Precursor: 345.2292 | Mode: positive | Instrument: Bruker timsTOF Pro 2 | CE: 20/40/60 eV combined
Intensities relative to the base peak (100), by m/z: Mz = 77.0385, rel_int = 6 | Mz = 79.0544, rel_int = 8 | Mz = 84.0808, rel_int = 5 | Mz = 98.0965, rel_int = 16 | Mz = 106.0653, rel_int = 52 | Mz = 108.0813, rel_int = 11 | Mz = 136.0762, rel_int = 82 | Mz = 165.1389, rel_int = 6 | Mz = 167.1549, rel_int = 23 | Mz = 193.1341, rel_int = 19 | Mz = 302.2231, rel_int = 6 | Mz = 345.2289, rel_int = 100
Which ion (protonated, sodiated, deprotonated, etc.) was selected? [M+H]+. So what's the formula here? C19H28N4O2. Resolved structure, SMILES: COc1nc(C)ccc1CNC(=O)N1CC2CN3CCCCC3C2C1.
